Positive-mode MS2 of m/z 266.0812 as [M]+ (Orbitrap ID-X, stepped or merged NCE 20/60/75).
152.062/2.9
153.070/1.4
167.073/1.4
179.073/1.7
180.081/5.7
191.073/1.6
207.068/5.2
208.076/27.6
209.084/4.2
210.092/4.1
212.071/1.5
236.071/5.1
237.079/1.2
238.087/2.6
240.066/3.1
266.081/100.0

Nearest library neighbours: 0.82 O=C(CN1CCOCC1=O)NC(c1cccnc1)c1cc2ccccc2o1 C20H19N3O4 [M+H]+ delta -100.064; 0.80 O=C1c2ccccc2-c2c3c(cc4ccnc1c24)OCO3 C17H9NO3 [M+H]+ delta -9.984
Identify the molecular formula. C16H12NO3+
Elemental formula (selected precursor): C16H12NO3+
Classification: Organoheterocyclic compounds / Quinolines and derivatives
Which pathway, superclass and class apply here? Alkaloids / Tyrosine alkaloids / Protoberberine alkaloids
Candidate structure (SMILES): Oc1cc2c3c(c1)c1cc4c(cc1c[n+]3CC2)OCO4
Compound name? Ungeremine
Dominant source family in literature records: Amaryllidaceae
